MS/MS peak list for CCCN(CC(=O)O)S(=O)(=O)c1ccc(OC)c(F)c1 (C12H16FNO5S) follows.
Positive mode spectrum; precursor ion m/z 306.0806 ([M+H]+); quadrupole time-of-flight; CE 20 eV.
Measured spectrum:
     Mass Intensity Annotation
  72.0808        36   C4H10N+
 125.0402        11   C7H6FO+
 141.0352         9
 152.0381         2 C4H10NO3S+
 189.0022       100 C7H6FO3S+
 190.9991         6
 260.0748        50 C11H15FNO3S+
CCS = 160.9
